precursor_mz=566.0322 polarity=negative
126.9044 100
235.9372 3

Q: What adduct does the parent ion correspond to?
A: [M+Cl]-
Q: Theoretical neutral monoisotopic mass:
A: 531.0631
Q: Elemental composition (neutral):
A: C21H21F3IN3O2
Q: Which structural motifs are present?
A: amide; alcohol; secondary amine; aniline nitrogen; benzene ring; piperidine; aryl fluoride
Q: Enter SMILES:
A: O=C(c1ccc(F)c(F)c1Nc1ccc(I)cc1F)N1CC(O)(C2CCCCN2)C1
Q: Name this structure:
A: Cobimetinib
Q: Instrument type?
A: Orbitrap ID-X
Q: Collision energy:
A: 60% (normalized)
